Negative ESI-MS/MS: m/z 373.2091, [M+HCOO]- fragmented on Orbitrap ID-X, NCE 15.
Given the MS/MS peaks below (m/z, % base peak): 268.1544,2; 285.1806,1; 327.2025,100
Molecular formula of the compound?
C15H28N4O4
Major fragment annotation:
327.2025 C15H27N4O4-
Give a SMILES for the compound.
CCC(CC)C(NC(C)=O)C1C(N=C(N)N)CC(C(=O)O)C1O
Which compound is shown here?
Peramivir
